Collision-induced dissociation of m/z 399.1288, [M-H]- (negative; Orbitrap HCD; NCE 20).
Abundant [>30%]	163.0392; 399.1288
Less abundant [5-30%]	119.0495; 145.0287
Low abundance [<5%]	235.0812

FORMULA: C18H24O10
NAME: Regaloside A
SMILES: O=C(C=Cc1ccc(O)cc1)OCC(O)COC1OC(CO)C(O)C(O)C1O
